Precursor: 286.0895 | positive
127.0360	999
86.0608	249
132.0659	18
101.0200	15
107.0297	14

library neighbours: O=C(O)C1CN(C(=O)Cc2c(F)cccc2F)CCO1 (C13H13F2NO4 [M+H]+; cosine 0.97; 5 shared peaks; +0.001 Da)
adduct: [M+H]+
neutral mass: 285.0813
formula: C13H13F2NO4
smiles: O=C(Cc1c(F)cccc1F)NC1CCOC1C(=O)O
instrument: Bruker timsTOF Pro 2
collision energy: 40 eV
ccs: 157.0
